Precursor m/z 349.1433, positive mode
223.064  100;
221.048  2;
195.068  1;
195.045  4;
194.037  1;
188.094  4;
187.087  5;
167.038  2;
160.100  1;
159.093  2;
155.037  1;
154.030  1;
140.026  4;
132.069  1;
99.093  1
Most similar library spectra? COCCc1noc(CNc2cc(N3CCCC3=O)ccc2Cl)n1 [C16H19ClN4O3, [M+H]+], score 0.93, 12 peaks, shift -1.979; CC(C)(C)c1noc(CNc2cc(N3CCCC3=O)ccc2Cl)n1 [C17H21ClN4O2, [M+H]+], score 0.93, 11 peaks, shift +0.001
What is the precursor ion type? [M+H]+
What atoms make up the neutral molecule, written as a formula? C17H21ClN4O2
Give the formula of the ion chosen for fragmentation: C17H22ClN4O2+
Rings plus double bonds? 9
Structure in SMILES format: N(Cc1nc(CC(C)C)no1)c1cc(N2CCCC2=O)ccc1Cl
Give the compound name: 1-[4-chloro-3-({[3-(2-methylpropyl)-1,2,4-oxadiazol-5-yl]methyl}amino)phenyl]pyrrolidin-2-one
Instrument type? Bruker timsTOF Pro 2
Energy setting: 40 eV
Collision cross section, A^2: 255.2
